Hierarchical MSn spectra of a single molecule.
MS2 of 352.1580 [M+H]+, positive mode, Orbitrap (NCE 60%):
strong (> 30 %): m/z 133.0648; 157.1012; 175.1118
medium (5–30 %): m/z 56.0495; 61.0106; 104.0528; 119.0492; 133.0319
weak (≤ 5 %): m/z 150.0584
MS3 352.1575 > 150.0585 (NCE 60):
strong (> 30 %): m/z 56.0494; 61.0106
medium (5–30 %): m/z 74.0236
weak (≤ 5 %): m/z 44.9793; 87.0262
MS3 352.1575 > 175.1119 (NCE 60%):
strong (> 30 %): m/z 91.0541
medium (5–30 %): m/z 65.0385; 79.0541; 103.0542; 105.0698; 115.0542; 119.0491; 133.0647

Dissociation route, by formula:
C18H26NO4S+ -(C13H14O2)-> C5H12NO2S+
C18H26NO4S+ -(C6H11NO3S)-> C12H15O+
- Formula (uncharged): C18H25NO4S
- Resolved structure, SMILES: CSCCC(NC(=O)Cc1ccc2c(c1)CCC(C)(C)O2)C(=O)O
